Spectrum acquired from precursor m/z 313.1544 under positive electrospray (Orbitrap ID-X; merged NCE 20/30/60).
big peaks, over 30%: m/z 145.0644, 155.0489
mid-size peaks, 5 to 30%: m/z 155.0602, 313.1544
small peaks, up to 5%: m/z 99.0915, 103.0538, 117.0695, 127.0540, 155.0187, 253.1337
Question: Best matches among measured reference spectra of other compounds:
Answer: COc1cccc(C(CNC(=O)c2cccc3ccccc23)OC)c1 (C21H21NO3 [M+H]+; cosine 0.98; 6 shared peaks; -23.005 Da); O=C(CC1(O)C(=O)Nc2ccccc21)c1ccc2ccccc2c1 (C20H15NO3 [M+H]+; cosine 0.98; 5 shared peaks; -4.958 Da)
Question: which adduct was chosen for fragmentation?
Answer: [M+H]+
Question: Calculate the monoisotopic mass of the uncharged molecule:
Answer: 312.1474
Question: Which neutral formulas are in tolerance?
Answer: C18H20N2O3 (-0.9 ppm), C11H26ClN4O2P (-3.4 ppm), C11H17FN8O2 (+4.1 ppm); 19 CHNOPSFCl formulas within 5 ppm
Question: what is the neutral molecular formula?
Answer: C18H20N2O3
Question: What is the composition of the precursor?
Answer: C18H21N2O3+
Question: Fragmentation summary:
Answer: 155.0489 C11H7O+; 127.0540 C10H7+
Question: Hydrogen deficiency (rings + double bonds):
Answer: 10
Question: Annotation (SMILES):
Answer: O=C(O)CCN1CCN(C(=O)c2cccc3ccccc23)CC1
